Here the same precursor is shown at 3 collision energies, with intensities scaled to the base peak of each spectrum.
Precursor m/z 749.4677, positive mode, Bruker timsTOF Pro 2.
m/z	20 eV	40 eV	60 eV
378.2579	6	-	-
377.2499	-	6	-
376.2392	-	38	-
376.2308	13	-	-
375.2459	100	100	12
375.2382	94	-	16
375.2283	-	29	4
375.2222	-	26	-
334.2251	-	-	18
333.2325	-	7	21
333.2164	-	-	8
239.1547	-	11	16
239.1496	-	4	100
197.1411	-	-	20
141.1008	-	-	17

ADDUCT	[2M+H]+
FRAGMENTS	375.2382 C20H31N4O3+, 239.1547 C16H19N2+, 239.1496 C11H19N4O2+, 197.1411 C9H17N4O+, 141.1008 C7H13N2O+
FORMULA	C20H30N4O3
SMILES	CCc1nc(CN(C(C)=O)C2CCN(C(=O)CC3CC4CCC3C4)C2)no1
NAME	N-[1-(2-{bicyclo[2.2.1]heptan-2-yl}acetyl)pyrrolidin-3-yl]-N-[(5-ethyl-1,2,4-oxadiazol-3-yl)methyl]acetamide
